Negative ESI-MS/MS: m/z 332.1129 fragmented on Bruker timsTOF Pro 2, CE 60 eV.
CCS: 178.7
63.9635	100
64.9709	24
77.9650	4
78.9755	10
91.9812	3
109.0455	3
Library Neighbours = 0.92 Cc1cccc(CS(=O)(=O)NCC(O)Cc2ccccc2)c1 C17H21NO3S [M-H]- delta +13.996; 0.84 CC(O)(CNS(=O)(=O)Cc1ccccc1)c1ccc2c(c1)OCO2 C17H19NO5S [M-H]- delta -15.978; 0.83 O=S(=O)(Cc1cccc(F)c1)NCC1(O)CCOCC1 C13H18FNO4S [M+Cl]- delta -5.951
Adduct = [M-H]-
Formula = C18H20FNO2S
Fragments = 77.9650 NO2S-, 64.9709 HO2S-, 63.9635 O2S-
Name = N-[(1-benzylcyclopropyl)methyl]-1-(3-fluorophenyl)methanesulfonamide
Smiles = O=S(=O)(Cc1cccc(F)c1)NCC1(Cc2ccccc2)CC1
